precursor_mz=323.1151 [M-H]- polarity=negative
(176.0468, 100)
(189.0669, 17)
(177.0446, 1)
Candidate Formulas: C17H16N4O3 (+0.4 ppm), C9H18ClFN8O2 (-0.5 ppm), C12H16F4N4O2 (+4.4 ppm), C10H21N4O6P (+7.7 ppm), C17H16F4N2 (-8.0 ppm); 51 CHNOPSFCl formulas within 10 ppm
Formula: C17H16N4O3
Fragments: 189.0669 C10H9N2O2-, 176.0468 C8H6N3O2-
Smiles: C(=O)(CCn1c(=O)c(C#N)cn(C2CC2)c1=O)Nc1ccccc1
Instrument: Bruker timsTOF Pro 2
Collision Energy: 20 eV
Ccs: 178.8
